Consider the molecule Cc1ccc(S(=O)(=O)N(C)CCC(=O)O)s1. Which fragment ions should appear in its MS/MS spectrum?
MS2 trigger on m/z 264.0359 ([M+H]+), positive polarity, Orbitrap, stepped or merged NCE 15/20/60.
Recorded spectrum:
44.049(0.03)
44.979(0.03)
53.038(0.19)
85.010(0.17)
97.010(0.12)
99.026(0.02)
113.005(0.32)
160.973(0.30)
204.015(1.00)
